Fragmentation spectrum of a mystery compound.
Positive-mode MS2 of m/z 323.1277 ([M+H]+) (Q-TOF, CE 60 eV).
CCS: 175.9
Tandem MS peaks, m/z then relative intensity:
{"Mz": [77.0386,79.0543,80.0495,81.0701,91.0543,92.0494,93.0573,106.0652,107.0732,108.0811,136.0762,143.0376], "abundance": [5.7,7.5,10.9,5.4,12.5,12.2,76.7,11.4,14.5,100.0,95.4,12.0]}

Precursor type [M+H]+; M(neutral) = 323.1277 - 1.0073 = 322.1204 Da.
formula_candidates=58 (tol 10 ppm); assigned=C15H19ClN4O2; error=+2.4 ppm; rdbe=8
Assigned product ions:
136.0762 C8H10NO+, loss of C7H10ClN3O
108.0811 C7H10N+, loss of C8H10ClN3O2
107.0732 C7H9N+, loss of C8H11ClN3O2
93.0573 C6H7N+, loss of C9H13ClN3O2
92.0494 C6H6N+, loss of C9H14ClN3O2
What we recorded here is 2-(4-chloro-3,5-dimethyl-1H-pyrazol-1-yl)-N-[(4,6-dimethyl-2-oxo-1,2-dihydropyridin-3-yl)methyl]acetamide, with formula C15H19ClN4O2 and SMILES Cc1cc(C)c(CNC(=O)Cn2nc(C)c(Cl)c2C)c(=O)[nH]1.
